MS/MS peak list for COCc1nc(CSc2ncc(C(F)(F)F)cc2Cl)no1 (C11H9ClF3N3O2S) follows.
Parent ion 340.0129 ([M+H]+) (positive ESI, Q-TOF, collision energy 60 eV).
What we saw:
major [over 30%]	181.9939, 179.9825 [C6H2ClF3N+], 177.9936 [C6H3F3NS+], 159.9763 [C6HClF2N+]
moderate [5 to 30%]	225.9704 [C7H4ClF3NS+], 213.9698 [C6H4ClF3NS+], 212.9625 [C6H3ClF3NS+], 191.9489
Ion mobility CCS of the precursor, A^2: 164.4
